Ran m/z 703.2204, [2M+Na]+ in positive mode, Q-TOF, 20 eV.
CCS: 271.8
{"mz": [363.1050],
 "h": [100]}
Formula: C15H15F3N4O2
Precursor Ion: C30H30F6N8NaO4+
